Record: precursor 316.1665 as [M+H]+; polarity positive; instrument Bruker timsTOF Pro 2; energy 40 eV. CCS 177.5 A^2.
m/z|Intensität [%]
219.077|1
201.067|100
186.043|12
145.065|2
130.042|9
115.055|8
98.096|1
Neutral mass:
315.1583
Which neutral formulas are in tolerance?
C14H22FN3O4 (-0.7 ppm), C9H23ClFN7O2 (+2.0 ppm), C17H21N3O3 (+3.0 ppm), C10H26FN5OS2 (+9.3 ppm); 34 CHNOPSFCl formulas within 10 ppm
What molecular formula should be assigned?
C17H21N3O3
Product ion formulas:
201.067 C11H9N2O2+, 186.043 C10H6N2O2+
Groups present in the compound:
amide; alcohol; methoxy; benzene ring; pyrazole
Can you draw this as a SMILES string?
COc1ccccc1-c1cc(C(=O)N(C)CC2(CO)CC2)[nH]n1
